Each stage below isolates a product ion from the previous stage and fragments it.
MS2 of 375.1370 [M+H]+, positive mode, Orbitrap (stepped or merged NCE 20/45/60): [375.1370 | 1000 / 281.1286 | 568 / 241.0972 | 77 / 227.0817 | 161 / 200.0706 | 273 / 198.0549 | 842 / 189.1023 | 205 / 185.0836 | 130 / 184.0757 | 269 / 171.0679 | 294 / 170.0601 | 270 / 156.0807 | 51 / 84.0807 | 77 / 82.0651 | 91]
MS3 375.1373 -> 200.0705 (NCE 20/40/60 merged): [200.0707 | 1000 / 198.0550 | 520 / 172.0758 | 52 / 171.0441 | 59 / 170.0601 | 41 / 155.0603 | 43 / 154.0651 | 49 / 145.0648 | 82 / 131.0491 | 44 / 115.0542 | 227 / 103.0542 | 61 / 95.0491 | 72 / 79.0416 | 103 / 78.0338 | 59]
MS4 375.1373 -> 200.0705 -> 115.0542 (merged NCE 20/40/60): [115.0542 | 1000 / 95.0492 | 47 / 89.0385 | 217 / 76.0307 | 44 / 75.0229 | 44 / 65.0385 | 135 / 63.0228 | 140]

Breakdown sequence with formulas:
C19H23N2O4S+ -(C7H13NO2S)-> C12H10NO2+
Identify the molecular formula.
C19H22N2O4S
Assigned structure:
CCS(=O)(=O)C1CCN(C(=O)c2cnccc2Oc2ccccc2)CC1
